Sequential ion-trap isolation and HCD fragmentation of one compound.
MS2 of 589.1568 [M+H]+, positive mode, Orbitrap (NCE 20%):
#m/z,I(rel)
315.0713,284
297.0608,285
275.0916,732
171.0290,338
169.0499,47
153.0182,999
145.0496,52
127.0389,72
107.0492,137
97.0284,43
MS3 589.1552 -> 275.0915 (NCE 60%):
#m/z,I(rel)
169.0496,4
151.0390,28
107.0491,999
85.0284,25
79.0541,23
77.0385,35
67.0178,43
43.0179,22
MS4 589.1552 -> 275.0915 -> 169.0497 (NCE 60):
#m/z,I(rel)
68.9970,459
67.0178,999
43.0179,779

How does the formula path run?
C28H29O14+ -(C13H14O9)-> C15H15O5+ -(C7H6O)-> C8H9O4+
Q: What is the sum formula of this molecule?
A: C28H28O14
Q: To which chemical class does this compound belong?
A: Phenylpropanoids and polyketides > Flavonoids > Flavonoid glycosides
Q: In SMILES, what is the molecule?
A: O=C(OCC1OC(Oc2cc(O)c(C(=O)CCc3ccc(O)cc3)c(O)c2)C(O)C(O)C1O)c1cc(O)c(O)c(O)c1
